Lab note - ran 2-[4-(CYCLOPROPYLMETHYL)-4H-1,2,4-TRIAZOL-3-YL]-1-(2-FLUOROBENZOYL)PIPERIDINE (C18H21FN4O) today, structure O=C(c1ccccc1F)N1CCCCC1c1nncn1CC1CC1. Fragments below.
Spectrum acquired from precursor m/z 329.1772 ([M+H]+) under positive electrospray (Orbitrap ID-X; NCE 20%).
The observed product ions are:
55.0540 | 2 C4H7+ / 84.0804 | 3 C5H10N+ / 123.0239 | 11 C7H4FO+ / 124.0866 | 5 C6H10N3+ / 136.0868 | 3 C7H10N3+ / 206.0974 | 11 C12H13FNO+ / 246.1037 | 16 / 275.1304 | 100 C14H16FN4O+ / 329.1769 | 71 C18H22FN4O+
